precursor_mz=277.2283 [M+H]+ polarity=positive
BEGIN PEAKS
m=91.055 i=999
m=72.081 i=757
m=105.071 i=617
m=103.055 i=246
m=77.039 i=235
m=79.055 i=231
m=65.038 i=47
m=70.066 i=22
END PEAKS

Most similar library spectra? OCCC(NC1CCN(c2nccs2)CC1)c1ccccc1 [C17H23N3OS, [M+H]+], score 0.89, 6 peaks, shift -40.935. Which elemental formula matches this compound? C17H28N2O. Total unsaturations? 5. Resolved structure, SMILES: CCC(NC)C(=O)NC(CC(C)(C)C)c1ccccc1. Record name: N-(3,3-dimethyl-1-phenylbutyl)-2-(methylamino)butanamide. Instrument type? Bruker timsTOF Pro 2. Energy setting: 60 eV. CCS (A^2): 176.3.
